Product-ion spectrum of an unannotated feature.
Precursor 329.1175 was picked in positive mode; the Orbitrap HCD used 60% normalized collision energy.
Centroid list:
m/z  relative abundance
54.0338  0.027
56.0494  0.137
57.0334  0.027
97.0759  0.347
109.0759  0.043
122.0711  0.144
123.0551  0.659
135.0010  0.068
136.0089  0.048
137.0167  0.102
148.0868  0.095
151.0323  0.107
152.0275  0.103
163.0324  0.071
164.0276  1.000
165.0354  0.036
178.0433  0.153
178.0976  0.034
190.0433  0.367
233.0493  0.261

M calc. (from [M+H]+): 329.1175 - 1.0073 = 328.1102 Da
5 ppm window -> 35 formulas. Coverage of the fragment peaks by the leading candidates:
C15H16N6OS -1.2 ppm, 100%
C9H15F3N6O4 -1.4 ppm, 90%
C12H17FN6O2S -4.7 ppm, 100%
Equal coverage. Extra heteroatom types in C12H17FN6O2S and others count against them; C15H16N6OS stands (-1.2 ppm, RDBE 11).
The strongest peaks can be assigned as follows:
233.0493 C10H9N4OS+, loss of C5H8N2
190.0433 C9H8N3S+, loss of C6H9N3O
178.0433 C8H8N3S+, loss of C7H9N3O
164.0276 C7H6N3S+, loss of C8H11N3O
152.0275 C6H6N3S+, loss of C9H11N3O
123.0551 C6H7N2O+, loss of C9H10N4S
122.0711 C6H8N3+, loss of C9H9N3OS
97.0759 C5H9N2+, loss of C10H8N4OS
56.0494 C3H6N+, loss of C12H11N5OS
Candidate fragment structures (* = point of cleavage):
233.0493 *C(=O)NC1CN(c2ncnc3ccsc23)C1
190.0433 *C1CN(c2ncnc3ccsc23)C1
178.0433 *CN(C*)c1ncnc2ccsc12
152.0275 *N(*)c1ncnc2ccsc12
This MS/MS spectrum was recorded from n1c(C)cc(C(=O)NC2CN(c3ncnc4ccsc34)C2)n1C, which has the formula C15H16N6OS.
